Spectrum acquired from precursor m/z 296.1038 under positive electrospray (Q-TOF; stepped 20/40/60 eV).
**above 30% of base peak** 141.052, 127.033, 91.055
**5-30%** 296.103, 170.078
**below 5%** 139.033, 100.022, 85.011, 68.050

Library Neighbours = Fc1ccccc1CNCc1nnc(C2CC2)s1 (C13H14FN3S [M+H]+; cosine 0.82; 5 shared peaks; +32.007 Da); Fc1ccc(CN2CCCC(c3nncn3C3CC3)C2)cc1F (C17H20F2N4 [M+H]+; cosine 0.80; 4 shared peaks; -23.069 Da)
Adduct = [M+H]+
Candidate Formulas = C15H18ClNO3 (-3.4 ppm), C14H15F2N3S (+3.6 ppm), C9H10FN9O2 (+8.0 ppm), C11H11F2N7O (-9.5 ppm); 35 CHNOPSFCl formulas within 10 ppm
Formula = C14H15F2N3S
Fragments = 170.078 C9H10F2N+; 141.052 C8H7F2+; 127.033 C5H7N2S+; 91.055 C7H7+
Rdbe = 8
Name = [(5-cyclopropyl-1,3,4-thiadiazol-2-yl)methyl](2,2-difluoro-1-phenylethyl)amine
Smiles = FC(F)C(NCc1nnc(C2CC2)s1)c1ccccc1
